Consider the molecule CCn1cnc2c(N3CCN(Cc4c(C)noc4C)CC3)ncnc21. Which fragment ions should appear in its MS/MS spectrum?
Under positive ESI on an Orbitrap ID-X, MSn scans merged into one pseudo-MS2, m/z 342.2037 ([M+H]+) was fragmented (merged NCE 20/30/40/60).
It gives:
42.0339	4	C2H4N+
43.0179	21
44.0495	4	C2H6N+
52.0182	4	C3H2N+
53.0260	6	C3H3N+
68.0493	100	C4H6N+
70.0651	5	C4H8N+
110.0598	84	C6H8NO+
119.0351	3	C5H3N4+
121.0508	2	C5H5N4+
135.0664	8	C6H7N4+
136.0617	5	C5H6N5+
148.0617	4	C6H6N5+
162.0774	19	C7H8N5+
164.0930	9	C7H10N5+
176.0931	3	C8H10N5+
190.1087	41	C9H12N5+
231.1354	26	C11H15N6+
233.1510	50	C11H17N6+
342.2029	55	C17H24N7O+
